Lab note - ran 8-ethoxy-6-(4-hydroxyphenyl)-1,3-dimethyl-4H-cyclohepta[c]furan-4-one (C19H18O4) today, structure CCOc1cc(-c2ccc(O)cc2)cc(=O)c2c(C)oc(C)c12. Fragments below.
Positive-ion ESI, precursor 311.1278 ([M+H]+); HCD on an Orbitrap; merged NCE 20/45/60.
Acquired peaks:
43.018=8,105.070=4,119.049=6,121.028=3,123.044=10,133.065=4,161.060=7,165.054=3,191.086=3,194.073=4,209.096=4,219.080=2,237.091=4,241.086=4,253.086=3,254.093=4,255.101=22,265.086=3,283.096=30,311.128=100
